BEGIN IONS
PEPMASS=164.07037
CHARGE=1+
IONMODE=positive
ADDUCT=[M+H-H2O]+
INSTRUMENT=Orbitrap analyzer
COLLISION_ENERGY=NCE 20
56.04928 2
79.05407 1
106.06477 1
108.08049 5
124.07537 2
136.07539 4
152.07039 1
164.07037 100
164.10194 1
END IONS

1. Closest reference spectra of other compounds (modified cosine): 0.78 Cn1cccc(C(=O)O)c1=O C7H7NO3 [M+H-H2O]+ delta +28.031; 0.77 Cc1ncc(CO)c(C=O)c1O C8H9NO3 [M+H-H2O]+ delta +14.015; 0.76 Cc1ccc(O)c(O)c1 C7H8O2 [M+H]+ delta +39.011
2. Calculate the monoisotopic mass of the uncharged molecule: 181.0739
3. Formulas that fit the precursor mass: C7H13F2NS (-0.1 ppm), C9H11NO3 (-1.3 ppm), C4H12ClN5O (+3.4 ppm)
4. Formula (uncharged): C9H11NO3
5. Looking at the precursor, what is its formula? C9H10NO2+
6. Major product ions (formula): 136.07539 C8H10NO+, 108.08049 C7H10N+
7. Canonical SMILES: Cc1cc(C)n(C)c(=O)c1C(=O)O
